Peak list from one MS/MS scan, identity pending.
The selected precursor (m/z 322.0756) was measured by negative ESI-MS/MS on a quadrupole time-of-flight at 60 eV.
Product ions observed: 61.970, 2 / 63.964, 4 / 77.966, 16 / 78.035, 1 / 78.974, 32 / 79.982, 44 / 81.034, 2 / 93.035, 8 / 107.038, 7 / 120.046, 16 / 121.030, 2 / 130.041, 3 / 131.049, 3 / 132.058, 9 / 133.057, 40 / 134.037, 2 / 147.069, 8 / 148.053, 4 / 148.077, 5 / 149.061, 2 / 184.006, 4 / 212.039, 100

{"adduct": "[M-H]-", "neutral_mass": "323.0827", "precursor_ion": "C15H16NO5S-", "fragments": "212.039 C9H10NO3S-; 79.982 H2NO2S-; 78.974 HNO2S-", "formula": "C15H17NO5S", "rdbe": "8", "groups": "carboxylic acid; sulfonamide; benzene ring", "smiles": "CC1Cc2cc(S(=O)(=O)NC3C=CC(C(=O)O)C3)ccc2O1", "name": "4-(2-methyl-2,3-dihydro-1-benzofuran-5-sulfonamido)cyclopent-2-ene-1-carboxylic acid"}
